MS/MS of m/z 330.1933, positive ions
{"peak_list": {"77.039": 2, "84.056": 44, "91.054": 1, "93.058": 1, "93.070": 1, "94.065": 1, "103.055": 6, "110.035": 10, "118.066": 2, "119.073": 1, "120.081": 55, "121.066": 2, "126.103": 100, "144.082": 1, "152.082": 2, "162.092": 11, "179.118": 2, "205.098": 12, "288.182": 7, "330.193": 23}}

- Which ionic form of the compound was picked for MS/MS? [M+H]+
- Which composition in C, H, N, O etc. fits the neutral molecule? C17H23N5O2
- Annotate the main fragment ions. 288.182 C15H22N5O+; 205.098 C11H13N2O2+; 162.092 C10H12NO+; 126.103 C6H12N3+; 120.081 C8H10N+; 110.035 C4H4N3O+; 103.055 C8H7+; 84.056 C3H6N3+
- Neutral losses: C2H2O (ketene) to 288.182
- Does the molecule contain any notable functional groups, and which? amide; urea; benzene ring; pyrazole
- Elucidated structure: CC(=O)Nc1ccc(CCNC(=O)Nc2cnn(C(C)C)c2)cc1
- MS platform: Bruker timsTOF Pro 2
- Energy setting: stepped 20/40/60 eV
- Collision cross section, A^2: 175.4
